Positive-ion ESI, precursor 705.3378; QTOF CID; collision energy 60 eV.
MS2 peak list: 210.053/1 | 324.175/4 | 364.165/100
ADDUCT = [2M+Na]+
FORMULA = C19H23N3O3
RDBE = 10
NAME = 2-(methoxymethyl)-N-methyl-1-(6-methylquinoline-2-carbonyl)pyrrolidine-2-carboxamide
SMILES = CNC(=O)C1(COC)CCCN1C(=O)c1ccc2cc(C)ccc2n1
